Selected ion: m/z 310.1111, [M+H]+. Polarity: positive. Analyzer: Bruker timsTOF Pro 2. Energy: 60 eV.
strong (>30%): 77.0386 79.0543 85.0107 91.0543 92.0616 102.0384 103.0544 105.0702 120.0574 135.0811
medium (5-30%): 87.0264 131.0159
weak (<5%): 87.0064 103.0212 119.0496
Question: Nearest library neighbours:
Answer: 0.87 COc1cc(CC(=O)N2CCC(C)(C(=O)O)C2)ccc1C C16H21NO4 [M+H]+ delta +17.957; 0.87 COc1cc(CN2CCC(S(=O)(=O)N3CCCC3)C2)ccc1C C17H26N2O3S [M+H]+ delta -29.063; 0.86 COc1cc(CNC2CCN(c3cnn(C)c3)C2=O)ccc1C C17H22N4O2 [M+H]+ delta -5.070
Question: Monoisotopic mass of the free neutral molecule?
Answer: 309.1035
Question: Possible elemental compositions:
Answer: C15H19NO4S (+1.1 ppm), C16H20FNS2 (+5.5 ppm), C11H19NO9 (-7.0 ppm), C9H19ClF3N3O3 (-9.3 ppm); 43 CHNOPSFCl formulas within 10 ppm
Question: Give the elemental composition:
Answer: C15H19NO4S
Question: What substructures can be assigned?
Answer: carboxylic acid; amide; methoxy; thioether; benzene ring
Question: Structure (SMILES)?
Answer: COc1cc(CC(=O)NC2(C(=O)O)CCSC2)ccc1C
